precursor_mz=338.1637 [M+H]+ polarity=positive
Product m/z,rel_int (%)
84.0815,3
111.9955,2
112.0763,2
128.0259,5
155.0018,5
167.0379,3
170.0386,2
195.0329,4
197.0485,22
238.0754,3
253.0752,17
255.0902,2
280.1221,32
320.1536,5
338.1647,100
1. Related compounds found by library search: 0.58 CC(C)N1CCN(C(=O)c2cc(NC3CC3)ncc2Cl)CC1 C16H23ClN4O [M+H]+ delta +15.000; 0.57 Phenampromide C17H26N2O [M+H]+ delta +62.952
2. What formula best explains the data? C17H24ClN3O2
3. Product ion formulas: 320.1536 C17H23ClN3O+, 280.1221 C14H19ClN3O+, 253.0752 C12H14ClN2O2+, 197.0485 C9H10ClN2O+, 195.0329 C9H8ClN2O+, 167.0379 C8H8ClN2+, 155.0018 C6H4ClN2O+, 84.0815 C5H10N+
4. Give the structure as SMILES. C1CCCCN1C(=O)c1cnc(N2CC(C)OC(C)C2)c(Cl)c1
5. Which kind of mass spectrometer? Bruker timsTOF Pro 2
6. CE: stepped 20/40/60 eV
7. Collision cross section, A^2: 186.9
